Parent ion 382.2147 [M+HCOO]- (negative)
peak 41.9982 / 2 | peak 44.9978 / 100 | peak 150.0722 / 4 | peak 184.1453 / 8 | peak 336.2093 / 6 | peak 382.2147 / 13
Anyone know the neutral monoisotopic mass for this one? 337.2166
Formula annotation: C18H28FN3O2
Annotated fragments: 336.2093 C18H27FN3O2-, 184.1453 C9H18N3O-, 150.0722 C9H9FN-
Structure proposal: CCN1CCCCC1CNC(=O)NCC(CO)c1ccc(F)cc1
MS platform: Orbitrap ID-X, MSn scans merged into one pseudo-MS2
Collision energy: stepped or merged NCE 15/20/40/60
